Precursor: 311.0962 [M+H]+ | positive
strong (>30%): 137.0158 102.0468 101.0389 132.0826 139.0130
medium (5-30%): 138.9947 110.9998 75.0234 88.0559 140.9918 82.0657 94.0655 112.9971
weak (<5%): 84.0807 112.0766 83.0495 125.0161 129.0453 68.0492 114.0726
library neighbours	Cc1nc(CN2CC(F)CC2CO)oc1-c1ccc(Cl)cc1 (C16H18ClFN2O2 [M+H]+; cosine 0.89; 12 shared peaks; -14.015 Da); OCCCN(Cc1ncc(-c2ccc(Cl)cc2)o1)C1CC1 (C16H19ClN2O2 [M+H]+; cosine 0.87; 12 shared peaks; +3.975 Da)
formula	C15H16ClFN2O2
precursor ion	C15H17ClFN2O2+
rdbe	8
smiles	OCC1CC(F)CN1Cc1ncc(-c2cccc(Cl)c2)o1
name	[(2S,4S)-1-{[5-(3-chlorophenyl)-1,3-oxazol-2-yl]methyl}-4-fluoropyrrolidin-2-yl]methanol
instrument	Bruker timsTOF Pro 2
collision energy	60 eV
ccs	175.9
